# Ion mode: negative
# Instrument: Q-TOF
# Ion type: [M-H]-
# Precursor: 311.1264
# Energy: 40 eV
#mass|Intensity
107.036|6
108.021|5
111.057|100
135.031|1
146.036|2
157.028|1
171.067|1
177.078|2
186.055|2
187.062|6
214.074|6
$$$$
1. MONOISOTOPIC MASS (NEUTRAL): 312.1335
2. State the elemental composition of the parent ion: C15H15N6O2-
3. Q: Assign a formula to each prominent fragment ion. 214.074 C10H8N5O-, 187.062 C9H7N4O-, 111.057 C5H7N2O-
4. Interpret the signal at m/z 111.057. C5H7N2O-
5. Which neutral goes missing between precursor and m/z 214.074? C5H7NO
6. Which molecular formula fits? C15H16N6O2
7. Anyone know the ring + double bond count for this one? 11
8. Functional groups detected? amide; pyridine; pyrazole
9. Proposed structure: CCCc1nc(Cn2cc(NC(=O)c3ccncc3)cn2)no1
